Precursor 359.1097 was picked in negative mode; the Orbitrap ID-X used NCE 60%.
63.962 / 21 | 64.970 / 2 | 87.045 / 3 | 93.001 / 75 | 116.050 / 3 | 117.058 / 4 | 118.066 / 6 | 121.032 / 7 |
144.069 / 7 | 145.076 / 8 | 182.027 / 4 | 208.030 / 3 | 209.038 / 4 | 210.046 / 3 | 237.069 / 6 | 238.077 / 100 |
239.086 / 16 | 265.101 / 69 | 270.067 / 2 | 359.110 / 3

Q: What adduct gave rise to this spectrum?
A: [M-H]-
Q: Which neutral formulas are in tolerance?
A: C8H19ClF2N10S (-0.5 ppm), C18H21ClN4S (-1.6 ppm), C17H25ClO4S (+2.1 ppm), C15H24N2O4S2 (-2.1 ppm); 51 CHNOPSFCl formulas within 5 ppm
Q: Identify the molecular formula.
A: C15H24N2O4S2
Q: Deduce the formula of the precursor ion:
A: C15H23N2O4S2-
Q: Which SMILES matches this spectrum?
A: N1(S(=O)(=O)CC)CCc2ccc(NS(=O)(=O)CC(C)C)cc2C1
